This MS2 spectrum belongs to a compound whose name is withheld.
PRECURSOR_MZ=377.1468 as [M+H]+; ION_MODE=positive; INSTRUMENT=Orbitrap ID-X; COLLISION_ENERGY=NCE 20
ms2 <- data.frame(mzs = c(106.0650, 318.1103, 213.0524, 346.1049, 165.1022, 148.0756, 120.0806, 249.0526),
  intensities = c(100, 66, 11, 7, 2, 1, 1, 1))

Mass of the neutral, [M+H]+ basis: 377.1468 - 1.0073 = 376.1395 Da
Formula: C20H19F3N2O2, -0.9 ppm, RDBE 11 (one of 53 candidates at 5 ppm).
The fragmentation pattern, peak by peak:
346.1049 C19H15F3NO2+, loss of methylamine (CH5N)
318.1103 C18H15F3NO+, loss of C2H5NO
213.0524 C11H8F3O+, loss of C9H12N2O
106.0650 C7H8N+, loss of C13H12F3NO2
Explained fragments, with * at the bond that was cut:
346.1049 *C(=O)C(NC(=O)C1CC1c1ccc(C(F)(F)F)cc1)c1ccccc1
318.1103 *C(NC(=O)C1CC1c1ccc(C(F)(F)F)cc1)c1ccccc1
213.0524 *C(=O)C1CC1c1ccc(C(F)(F)F)cc1
106.0650 *NC(*)c1ccccc1
These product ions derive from FC(F)(F)c1ccc(C2CC2C(=O)NC(C(=O)NC)c2ccccc2)cc1, molecular formula C20H19F3N2O2.
